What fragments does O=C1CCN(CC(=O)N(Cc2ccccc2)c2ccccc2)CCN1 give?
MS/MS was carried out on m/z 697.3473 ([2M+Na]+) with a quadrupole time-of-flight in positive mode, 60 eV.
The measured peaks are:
210.092 = 100
296.178 = 14
182.098 = 10
120.082 = 6
318.163 = 4
227.120 = 4
CCS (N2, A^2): 259.6
